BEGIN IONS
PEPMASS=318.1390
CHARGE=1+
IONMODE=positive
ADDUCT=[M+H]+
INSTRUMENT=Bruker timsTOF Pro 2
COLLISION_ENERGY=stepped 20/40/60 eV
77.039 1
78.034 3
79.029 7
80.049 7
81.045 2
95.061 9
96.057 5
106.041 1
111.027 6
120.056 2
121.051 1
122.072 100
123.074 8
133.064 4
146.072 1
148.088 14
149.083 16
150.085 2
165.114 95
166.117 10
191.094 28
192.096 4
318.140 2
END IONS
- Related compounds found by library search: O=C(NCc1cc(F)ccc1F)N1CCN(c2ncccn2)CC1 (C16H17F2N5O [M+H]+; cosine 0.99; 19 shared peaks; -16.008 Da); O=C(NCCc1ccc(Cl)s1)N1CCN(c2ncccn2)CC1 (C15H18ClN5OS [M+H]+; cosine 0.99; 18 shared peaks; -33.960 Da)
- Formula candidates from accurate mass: C9H18F3N5O4 (+2.0 ppm), C15H19N5OS (+2.2 ppm), C10H19F4N5S (+6.3 ppm); 41 CHNOPSFCl formulas within 10 ppm
- Write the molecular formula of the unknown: C15H19N5OS
- Assign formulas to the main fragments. 191.094 C9H11N4O+; 165.114 C8H13N4+; 149.083 C7H9N4+; 148.088 C8H10N3+; 122.072 C6H8N3+
- Annotation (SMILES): O=C(NCCc1cccs1)N1CCN(c2ncccn2)CC1
